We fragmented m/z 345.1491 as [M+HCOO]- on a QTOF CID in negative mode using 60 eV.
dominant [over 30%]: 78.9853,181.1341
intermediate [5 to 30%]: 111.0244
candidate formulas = C14H24N2O3S (+0.4 ppm), C14H21F5O (-1.2 ppm), C9H25ClN6OS (+3.3 ppm), C10H24N2O8 (-7.9 ppm); 31 CHNOPSFCl formulas within 10 ppm
formula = C14H24N2O3S
groups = amide, sulfone, tertiary amine
name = N-[(1-cyclopropylcyclobutyl)methyl]-2-(1,1-dioxo-1lambda6-thiomorpholin-4-yl)acetamide
smiles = O=C(CN1CCS(=O)(=O)CC1)NCC1(C2CC2)CCC1
